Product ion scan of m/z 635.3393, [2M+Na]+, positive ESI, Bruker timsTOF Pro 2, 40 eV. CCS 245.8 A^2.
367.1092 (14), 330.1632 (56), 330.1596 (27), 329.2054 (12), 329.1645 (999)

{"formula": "C17H23FN2O2"}
